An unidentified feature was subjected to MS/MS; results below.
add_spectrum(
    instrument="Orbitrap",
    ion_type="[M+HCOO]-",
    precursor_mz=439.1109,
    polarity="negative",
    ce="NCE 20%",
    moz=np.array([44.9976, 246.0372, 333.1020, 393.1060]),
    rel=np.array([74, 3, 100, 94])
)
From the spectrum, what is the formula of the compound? C17H22N4O3S2. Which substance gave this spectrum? N-(3,5-DIMETHYLPHENYL)-1-METHYL-3-(THIOMORPHOLINE-4-SULFONYL)-1H-PYRAZOLE-4-CARBOXAMIDE. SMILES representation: c1(C(=O)Nc2cc(C)cc(C)c2)cn(C)nc1S(=O)(=O)N1CCSCC1.
